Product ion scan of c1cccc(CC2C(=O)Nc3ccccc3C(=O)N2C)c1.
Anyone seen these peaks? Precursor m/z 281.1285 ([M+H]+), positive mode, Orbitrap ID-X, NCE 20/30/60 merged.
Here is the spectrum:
mz 90.034 intensity 3 annotation C6H4N+
mz 91.054 intensity 10 annotation C7H7+
mz 92.049 intensity 9 annotation C6H6N+
mz 103.054 intensity 7 annotation C8H7+
mz 105.070 intensity 4 annotation C8H9+
mz 118.065 intensity 3 annotation C8H8N+
mz 119.073 intensity 13 annotation C8H9N+
mz 120.044 intensity 41 annotation C7H6NO+
mz 131.049 intensity 2 annotation C9H7O+
mz 134.096 intensity 28 annotation C9H12N+
mz 146.024 intensity 10 annotation C8H4NO2+
mz 147.068 intensity 3 annotation C9H9NO+
mz 148.039 intensity 7 annotation C8H6NO2+
mz 160.076 intensity 3 annotation C10H10NO+
mz 161.047 intensity 3 annotation C9H7NO2+
mz 281.129 intensity 100 annotation C17H17N2O2+
